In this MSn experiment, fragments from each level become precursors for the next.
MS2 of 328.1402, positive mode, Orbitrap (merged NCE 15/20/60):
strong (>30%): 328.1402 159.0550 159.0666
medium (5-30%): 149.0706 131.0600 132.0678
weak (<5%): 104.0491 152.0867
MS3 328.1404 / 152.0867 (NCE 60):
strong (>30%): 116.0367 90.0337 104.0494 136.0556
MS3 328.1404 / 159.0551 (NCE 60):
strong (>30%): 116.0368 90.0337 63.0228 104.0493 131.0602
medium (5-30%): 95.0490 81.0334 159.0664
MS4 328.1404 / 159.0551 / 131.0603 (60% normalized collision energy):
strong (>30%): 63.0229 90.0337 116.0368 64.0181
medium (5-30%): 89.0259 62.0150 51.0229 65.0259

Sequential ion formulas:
C16H18N5O3+, minus C7H11N3O2 gives C9H7N2O+, minus CO gives C8H7N2+
Question: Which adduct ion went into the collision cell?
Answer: [M+H]+
Question: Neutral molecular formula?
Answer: C16H17N5O3
Question: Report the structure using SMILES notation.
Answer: CN1C(=O)NC2(CCN(C(=O)c3ccc4c(c3)ncn4C)C2)C1=O
